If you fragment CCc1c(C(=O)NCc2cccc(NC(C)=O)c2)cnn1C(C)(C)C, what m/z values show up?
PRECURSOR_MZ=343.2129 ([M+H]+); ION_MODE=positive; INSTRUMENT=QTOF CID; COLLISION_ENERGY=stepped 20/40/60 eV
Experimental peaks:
ProductMz  intensity  annotation
77.0394  6  C6H5+
79.0550  8  C6H7+
95.0611  4  C5H7N2+
97.0767  20  C5H9N2+
106.0657  57  C7H8N+
107.0496  4
123.0560  100  C6H7N2O+
148.0764  70  C9H10NO+
244.1451  4
245.1419  4  C13H17N4O+
270.1243  23  C15H16N3O2+
287.1511  56  C15H19N4O2+
Collision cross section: 179.3
